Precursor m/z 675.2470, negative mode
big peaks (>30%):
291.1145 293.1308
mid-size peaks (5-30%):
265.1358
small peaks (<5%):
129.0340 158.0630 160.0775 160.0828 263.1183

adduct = [2M-H]-
formula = C19H18N2O4
fragments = 293.1308 C18H17N2O2-, 291.1145 C18H15N2O2-, 265.1358 C17H17N2O-, 263.1183 C17H15N2O-, 158.0630 C10H8NO-
smiles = CN1C(=O)CCc2cc(C(=O)Nc3cccc(CC(=O)O)c3)ccc21
instrument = Bruker timsTOF Pro 2
collision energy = 60 eV
ccs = 257.6
